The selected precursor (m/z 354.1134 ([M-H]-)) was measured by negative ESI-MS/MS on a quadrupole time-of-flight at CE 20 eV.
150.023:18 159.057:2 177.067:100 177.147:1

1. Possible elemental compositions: C15H21N3O5S (+1.4 ppm), C18H26ClNS2 (+3.3 ppm), C16H14FN7O2 (+3.9 ppm), C15H24ClF2NO2S (+6.3 ppm), C21H14FN5 (-7.5 ppm); 82 CHNOPSFCl formulas within 10 ppm
2. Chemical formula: C15H21N3O5S
3. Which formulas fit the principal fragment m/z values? 177.067 C9H9N2O2-; 150.023 C4H8NO3S-
4. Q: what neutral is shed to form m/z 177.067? C6H11NO3S
5. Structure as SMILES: O=C(CNC(=O)c1ccccc1)NCCS(=O)(=O)N1CCOCC1
